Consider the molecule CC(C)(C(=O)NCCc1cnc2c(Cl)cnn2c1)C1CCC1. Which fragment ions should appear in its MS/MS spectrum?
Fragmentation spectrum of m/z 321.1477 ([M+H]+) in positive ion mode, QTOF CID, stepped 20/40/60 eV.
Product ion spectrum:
m/z: 90.0342; Int: 0.03
m/z: 97.1016; Int: 0.15 (C7H13+)
m/z: 117.0459; Int: 0.03
m/z: 118.0528; Int: 0.03
m/z: 119.0604; Int: 0.03
m/z: 126.0110; Int: 0.04
m/z: 128.0016; Int: 0.04
m/z: 130.0169; Int: 0.02
m/z: 144.0558; Int: 0.05 (C8H6N3+)
m/z: 145.0637; Int: 0.05
m/z: 153.0217; Int: 0.12
m/z: 180.0326; Int: 0.33 (C8H7ClN3+)
m/z: 197.0592; Int: 0.22 (C8H10ClN4+)
m/z: 223.0383; Int: 0.04 (C9H8ClN4O+)
m/z: 321.1482; Int: 1.00 (C16H22ClN4O+)
Collision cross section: 173.5
